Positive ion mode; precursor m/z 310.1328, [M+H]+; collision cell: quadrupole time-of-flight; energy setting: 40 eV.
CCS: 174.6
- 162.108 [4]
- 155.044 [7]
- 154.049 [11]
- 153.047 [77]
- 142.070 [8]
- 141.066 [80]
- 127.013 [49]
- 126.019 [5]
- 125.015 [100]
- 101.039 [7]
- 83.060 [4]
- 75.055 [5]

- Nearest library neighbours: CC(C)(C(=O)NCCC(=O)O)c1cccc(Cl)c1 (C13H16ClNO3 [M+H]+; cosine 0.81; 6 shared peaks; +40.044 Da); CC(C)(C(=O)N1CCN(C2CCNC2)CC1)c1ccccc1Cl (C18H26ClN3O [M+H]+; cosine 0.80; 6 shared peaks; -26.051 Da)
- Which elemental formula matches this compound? C15H20ClN3O2
- Looking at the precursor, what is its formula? C15H21ClN3O2+
- Candidate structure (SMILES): CC(C)(NCC(=O)NC(=O)NC1CC1)c1cccc(Cl)c1
